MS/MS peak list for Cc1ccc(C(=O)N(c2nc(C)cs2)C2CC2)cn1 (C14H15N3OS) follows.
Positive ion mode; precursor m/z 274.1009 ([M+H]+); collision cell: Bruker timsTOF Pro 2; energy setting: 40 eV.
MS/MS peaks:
strong (>30%): 92.0502 [C6H6N+] 120.0450 [C7H6NO+]
medium (5-30%): 135.0555 [C7H7N2O+] 207.0593
weak (<5%): 119.0607 [C7H7N2+] 138.0378 [C7H8NS+] 189.0483 217.0430 [C11H9N2OS+]
